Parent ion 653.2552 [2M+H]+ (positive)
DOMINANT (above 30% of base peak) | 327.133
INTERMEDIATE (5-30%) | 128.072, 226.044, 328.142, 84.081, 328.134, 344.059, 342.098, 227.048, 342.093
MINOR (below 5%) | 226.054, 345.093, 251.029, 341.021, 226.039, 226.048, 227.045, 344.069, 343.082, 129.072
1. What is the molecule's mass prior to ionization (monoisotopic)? 326.1242
2. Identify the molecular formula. C16H17F3N2O2
3. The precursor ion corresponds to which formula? C32H35F6N4O4+
4. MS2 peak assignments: 128.072 C6H10NO2+; 84.081 C5H10N+
5. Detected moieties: amide; alcohol; benzene ring; indole; piperidine; trifluoromethyl
6. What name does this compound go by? 1-[1-methyl-5-(trifluoromethyl)-1H-indole-2-carbonyl]piperidin-3-ol
7. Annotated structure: C(=O)(c1cc2cc(C(F)(F)F)ccc2n1C)N1CCCC(O)C1
8. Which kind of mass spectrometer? Bruker timsTOF Pro 2
9. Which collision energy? 40 eV
10. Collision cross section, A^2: 238.0
